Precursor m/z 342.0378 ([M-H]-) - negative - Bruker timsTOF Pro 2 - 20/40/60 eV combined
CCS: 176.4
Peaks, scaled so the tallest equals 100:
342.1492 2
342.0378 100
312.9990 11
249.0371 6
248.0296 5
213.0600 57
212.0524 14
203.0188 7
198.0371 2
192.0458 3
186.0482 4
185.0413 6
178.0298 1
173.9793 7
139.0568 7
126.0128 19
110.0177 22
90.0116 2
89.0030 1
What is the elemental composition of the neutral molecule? C15H15ClFNO3S. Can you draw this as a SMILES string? O(CC)c1cc(S(=O)(=O)Nc2cccc(Cl)c2C)ccc1F.
